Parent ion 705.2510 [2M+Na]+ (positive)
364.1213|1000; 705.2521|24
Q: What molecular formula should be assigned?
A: C17H19N5OS
Q: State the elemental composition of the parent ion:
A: C34H38N10NaO2S2+
Q: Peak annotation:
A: 364.1213 C17H19N5NaOS+
Q: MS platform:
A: Bruker timsTOF Pro 2
Q: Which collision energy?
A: 20 eV
Q: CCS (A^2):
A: 266.2
